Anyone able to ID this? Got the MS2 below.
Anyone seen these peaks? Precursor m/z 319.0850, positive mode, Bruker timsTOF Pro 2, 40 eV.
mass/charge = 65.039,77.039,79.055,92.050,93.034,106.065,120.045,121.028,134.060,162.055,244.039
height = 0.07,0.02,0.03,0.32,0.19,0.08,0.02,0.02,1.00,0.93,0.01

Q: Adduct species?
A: [M+H]+
Q: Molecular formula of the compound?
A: C16H15ClN2O3
Q: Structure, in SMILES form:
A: COc1ccc(Cl)cc1NC(=O)c1cccc(NC(C)=O)c1
